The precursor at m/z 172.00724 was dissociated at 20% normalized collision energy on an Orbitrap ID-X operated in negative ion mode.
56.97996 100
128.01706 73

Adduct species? [M-H]-
Possible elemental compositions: C4H9F2NS2 (+0.4 ppm), C6H7NO3S (-0.9 ppm), C4HF2N5O (-2.3 ppm)
Elemental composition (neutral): C6H7NO3S
Annotate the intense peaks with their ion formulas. 128.01706 C5H6NOS-
What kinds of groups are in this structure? carboxylic acid, methoxy, thiazole
Can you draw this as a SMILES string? COCc1ncc(C(=O)O)s1
